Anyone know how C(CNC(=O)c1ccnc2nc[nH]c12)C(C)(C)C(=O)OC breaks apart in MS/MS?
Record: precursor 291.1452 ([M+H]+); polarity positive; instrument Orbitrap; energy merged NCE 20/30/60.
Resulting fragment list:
164.0454 1.00
259.1188 0.69
136.0504 0.48
291.1451 0.31
73.0646 0.22
129.0909 0.18
175.0615 0.12
118.0398 0.11
163.0614 0.10
69.0697 0.09
146.0352 0.04
145.0508 0.03
231.1243 0.02
94.0397 0.02
